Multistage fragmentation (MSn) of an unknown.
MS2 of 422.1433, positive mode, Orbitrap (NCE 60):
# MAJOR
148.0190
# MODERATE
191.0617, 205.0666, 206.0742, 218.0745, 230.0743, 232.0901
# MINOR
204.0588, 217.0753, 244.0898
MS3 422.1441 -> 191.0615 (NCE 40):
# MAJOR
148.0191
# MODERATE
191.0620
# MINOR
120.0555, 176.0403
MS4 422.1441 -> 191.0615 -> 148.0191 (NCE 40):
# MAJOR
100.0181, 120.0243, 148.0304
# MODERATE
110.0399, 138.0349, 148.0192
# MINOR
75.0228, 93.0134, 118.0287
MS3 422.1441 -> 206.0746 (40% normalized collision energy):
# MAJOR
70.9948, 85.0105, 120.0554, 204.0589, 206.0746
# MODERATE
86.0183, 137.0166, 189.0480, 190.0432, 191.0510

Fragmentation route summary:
C22H21FN5OS+ -(C12H13N3S)-> C10H8FN2O+ -(C2H5N)-> C8H3FNO+
C22H21FN5OS+ -(C12H9FN2O)-> C10H12N3S+
- What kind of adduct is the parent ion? [M+H]+
- Write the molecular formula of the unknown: C22H20FN5OS
- SMILES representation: CCc1csc(-c2ccc(N3CCN(C(=O)c4ccc(C#N)cc4F)CC3)nc2)n1
- Substance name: 4-({4-[5-(4-ETHYL-1,3-THIAZOL-2-YL)-2-PYRIDYL]PIPERAZINO}CARBONYL)-3-FLUOROBENZONITRILE
